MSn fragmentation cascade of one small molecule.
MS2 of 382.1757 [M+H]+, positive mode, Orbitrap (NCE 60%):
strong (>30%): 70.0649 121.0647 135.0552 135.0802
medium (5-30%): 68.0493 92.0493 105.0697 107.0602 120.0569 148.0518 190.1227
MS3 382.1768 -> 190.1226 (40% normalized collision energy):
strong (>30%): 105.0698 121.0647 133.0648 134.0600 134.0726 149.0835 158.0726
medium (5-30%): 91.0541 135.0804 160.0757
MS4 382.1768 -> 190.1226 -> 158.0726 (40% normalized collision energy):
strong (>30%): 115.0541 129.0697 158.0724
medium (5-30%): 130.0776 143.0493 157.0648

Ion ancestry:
C21H24N3O4+ -(C9H8N2O3)-> C12H16NO+ -(CH6N)-> C11H10O+
Q: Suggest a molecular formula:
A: C21H23N3O4
Q: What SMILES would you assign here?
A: COc1ccc(C2C(C(=O)NCc3ccncc3)OCC(=O)N2C2CC2)cc1
